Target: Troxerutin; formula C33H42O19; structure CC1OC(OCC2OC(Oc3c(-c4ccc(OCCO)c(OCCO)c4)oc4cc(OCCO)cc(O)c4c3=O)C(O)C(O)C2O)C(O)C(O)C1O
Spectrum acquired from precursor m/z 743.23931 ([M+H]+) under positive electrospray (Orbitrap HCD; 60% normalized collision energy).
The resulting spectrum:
strong (>30%): 71.04891 85.02820 153.01807 257.04422 285.03937 302.04217 303.05005
medium (5-30%): 229.04952
